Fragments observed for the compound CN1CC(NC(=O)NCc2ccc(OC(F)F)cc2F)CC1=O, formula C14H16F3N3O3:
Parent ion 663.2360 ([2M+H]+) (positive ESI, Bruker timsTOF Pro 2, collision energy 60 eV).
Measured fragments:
HIGH (over 30%): 98.061
MID (5 to 30%): 115.087 125.041
LOW (up to 5%): 99.058
